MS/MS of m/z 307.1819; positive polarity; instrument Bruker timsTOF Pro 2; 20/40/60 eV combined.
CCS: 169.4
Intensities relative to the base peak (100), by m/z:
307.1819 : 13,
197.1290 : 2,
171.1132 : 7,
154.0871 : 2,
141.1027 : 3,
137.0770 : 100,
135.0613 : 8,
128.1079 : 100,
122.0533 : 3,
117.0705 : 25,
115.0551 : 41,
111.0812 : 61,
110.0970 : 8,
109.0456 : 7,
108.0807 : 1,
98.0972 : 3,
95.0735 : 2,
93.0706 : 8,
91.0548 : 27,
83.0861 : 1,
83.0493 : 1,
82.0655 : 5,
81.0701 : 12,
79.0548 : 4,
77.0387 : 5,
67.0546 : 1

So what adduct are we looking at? [M+H]+
Which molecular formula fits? C17H23FN2O2
Structure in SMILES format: Cc1cc(F)ccc1C(C)NC(=O)NC1CC12CCOCC2
